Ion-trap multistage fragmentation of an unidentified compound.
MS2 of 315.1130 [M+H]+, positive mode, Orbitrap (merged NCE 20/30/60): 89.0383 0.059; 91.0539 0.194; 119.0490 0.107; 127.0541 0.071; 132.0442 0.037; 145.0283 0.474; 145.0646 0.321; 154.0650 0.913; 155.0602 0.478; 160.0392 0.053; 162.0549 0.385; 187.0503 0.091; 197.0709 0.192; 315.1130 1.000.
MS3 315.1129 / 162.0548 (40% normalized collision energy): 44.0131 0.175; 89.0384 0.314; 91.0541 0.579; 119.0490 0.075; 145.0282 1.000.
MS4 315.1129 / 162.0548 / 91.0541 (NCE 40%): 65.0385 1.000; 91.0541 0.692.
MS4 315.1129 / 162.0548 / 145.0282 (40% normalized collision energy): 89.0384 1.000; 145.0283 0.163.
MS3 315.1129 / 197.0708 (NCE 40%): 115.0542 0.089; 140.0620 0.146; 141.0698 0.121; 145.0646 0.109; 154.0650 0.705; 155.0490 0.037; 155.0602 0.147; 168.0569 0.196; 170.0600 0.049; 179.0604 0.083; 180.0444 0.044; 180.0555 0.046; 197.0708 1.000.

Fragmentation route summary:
C20H15N2O2+, minus C11H7N gives C9H8NO2+, minus C2HNO2 gives C7H7+
C20H15N2O2+, minus C11H7N gives C9H8NO2+, minus H3N gives C9H5O2+
C20H15N2O2+, minus C8H6O gives C12H9N2O+
Formula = C20H14N2O2
Smiles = c1ccc2cc(C(=O)NN=Cc3cccc4ccccc34)oc2c1
